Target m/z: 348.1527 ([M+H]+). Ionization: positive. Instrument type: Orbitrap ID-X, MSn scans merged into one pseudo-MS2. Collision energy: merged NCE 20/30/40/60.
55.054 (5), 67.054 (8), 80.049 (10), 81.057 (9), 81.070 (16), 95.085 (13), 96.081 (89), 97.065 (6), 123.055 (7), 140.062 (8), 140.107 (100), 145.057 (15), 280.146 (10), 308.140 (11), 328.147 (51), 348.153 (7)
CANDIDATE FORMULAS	C15H20F3N3O3 (-0.7 ppm), C10H26N3O8P (-0.9 ppm), C19H23FNO2P (+1.1 ppm), C8H26ClN9S2 (+3.8 ppm), C10H23F2N5O4S (+4.4 ppm); 31 CHNOPSFCl formulas within 5 ppm
FORMULA	C15H20F3N3O3
PRECURSOR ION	C15H21F3N3O3+
FRAGMENTS	328.147 C15H20F2N3O3+, 145.057 C6H7F2N2+, 140.107 C8H14NO+, 96.081 C6H10N+, 81.070 C6H9+
SMILES	Cn1cc(CC(=O)N2CCCC(CCC(=O)O)C2)c(C(F)(F)F)n1
